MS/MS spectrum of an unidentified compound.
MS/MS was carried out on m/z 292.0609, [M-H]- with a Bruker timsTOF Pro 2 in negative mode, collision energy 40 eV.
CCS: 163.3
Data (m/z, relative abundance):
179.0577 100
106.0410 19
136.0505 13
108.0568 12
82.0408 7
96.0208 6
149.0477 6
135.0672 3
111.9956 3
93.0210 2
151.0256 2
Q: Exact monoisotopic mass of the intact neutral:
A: 293.0680
Q: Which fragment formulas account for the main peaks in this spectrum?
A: 179.0577 C7H7N4O2-, 136.0505 C6H6N3O-, 106.0410 C5H4N3-
Q: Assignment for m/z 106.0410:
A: C5H4N3-
Q: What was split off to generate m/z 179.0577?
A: C5H4ClN
Q: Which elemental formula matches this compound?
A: C12H12ClN5O2
Q: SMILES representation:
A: O=C(NC1CCOC1c1ncn[nH]1)c1ccncc1Cl
